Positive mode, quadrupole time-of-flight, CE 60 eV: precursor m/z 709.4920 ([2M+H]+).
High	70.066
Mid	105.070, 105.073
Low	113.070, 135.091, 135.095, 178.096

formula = C21H30N4O
rdbe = 9
groups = urea, benzene ring, pyrrolidine, pyrazole
name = N-[3-methyl-1-(2-methylphenyl)butyl]-2-(1-methyl-1H-pyrazol-4-yl)pyrrolidine-1-carboxamide
smiles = Cc1ccccc1C(CC(C)C)NC(=O)N1CCCC1c1cnn(C)c1
